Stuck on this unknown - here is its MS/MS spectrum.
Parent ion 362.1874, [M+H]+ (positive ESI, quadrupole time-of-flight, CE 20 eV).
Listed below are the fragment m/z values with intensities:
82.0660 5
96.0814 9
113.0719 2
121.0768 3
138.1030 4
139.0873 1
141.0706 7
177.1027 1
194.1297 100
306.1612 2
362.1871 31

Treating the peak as [M+H]+ leaves a neutral of 362.1874 - 1.0073 = 361.1801 Da.
Of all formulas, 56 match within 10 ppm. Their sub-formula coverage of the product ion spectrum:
C19H24FN3O3 -0.1 ppm, 98%
C15H23N9S +1.1 ppm, 97%
C22H23N3O2 +3.0 ppm, 100%
C17H24ClN7 +5.4 ppm, 97%
C19H27N3O2S -6.3 ppm, 98%
Fragment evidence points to C22H23N3O2; deviation +3.0 ppm, 13 rings plus double bonds.
Annotated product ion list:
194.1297 C10H16N3O+, loss of C12H8O
141.0706 C11H9+, loss of C11H15N3O2
138.1030 C7H12N3+, loss of C15H12O2
96.0814 C6H10N+, loss of C16H14N2O2
Here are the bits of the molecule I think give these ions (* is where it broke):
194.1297 *N1CCC2CCC21c1nnc(CC)o1
141.0706 *Cc1cccc2ccccc12
96.0814 *N1CCC2CCC21*
Taken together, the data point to CCc1nnc(C23CCC2CCN3C(=O)Cc2cccc3ccccc23)o1 (C22H23N3O2).
